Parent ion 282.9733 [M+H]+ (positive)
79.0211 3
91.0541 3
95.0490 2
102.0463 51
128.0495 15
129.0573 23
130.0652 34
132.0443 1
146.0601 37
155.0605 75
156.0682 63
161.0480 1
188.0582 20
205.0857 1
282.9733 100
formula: C10H7IN2
fragments: 156.0682 C10H8N2+, 155.0605 C10H7N2+
smiles: c1ccccc1-c1cc(I)ncn1
name: 4-iodo-6-phenylpyrimidine
instrument: Orbitrap ID-X
collision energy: NCE 20/45/60 merged
